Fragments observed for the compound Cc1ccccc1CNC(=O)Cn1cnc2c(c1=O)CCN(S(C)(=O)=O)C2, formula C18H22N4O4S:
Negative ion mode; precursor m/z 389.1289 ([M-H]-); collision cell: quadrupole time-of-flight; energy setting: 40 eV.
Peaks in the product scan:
- Tall: 78.987; 228.044
- Medium: 150.068; 63.963
CCS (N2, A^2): 190.8
